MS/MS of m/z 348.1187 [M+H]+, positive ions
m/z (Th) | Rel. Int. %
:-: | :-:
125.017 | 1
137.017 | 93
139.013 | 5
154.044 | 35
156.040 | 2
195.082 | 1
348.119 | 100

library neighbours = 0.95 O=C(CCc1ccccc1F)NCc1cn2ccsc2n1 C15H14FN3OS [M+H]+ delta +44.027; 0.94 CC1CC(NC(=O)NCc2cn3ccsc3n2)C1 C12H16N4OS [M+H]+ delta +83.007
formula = C17H18FN3O2S
precursor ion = C17H19FN3O2S+
fragments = 154.044 C6H8N3S+, 137.017 C6H5N2S+
rdbe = 10
name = 4-(3-fluoro-4-methoxyphenyl)-N-({imidazo[2,1-b][1,3]thiazol-6-yl}methyl)butanamide
smiles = COc1ccc(CCCC(=O)NCc2cn3ccsc3n2)cc1F
instrument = Bruker timsTOF Pro 2
collision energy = 20 eV
ccs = 167.3
